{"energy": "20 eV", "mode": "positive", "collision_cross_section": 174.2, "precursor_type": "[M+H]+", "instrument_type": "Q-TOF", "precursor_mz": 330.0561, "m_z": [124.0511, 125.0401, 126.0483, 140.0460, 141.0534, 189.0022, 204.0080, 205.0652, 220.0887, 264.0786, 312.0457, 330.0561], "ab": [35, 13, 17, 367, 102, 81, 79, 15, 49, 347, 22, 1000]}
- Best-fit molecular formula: C12H12FN3O5S
- Functional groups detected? carboxylic acid; methoxy; sulfonamide; benzene ring; pyrazole; aryl fluoride
- SMILES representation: COc1ccc(S(=O)(=O)Nc2cc(C(=O)O)n(C)n2)cc1F
